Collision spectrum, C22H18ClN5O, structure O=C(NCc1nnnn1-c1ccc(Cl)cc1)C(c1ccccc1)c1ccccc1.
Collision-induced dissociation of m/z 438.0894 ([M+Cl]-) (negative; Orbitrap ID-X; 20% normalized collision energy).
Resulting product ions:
5–30 %: 182.0814 | > 30 %: 167.0858 [C13H11-],359.0946,402.1119 [C22H17ClN5O-]
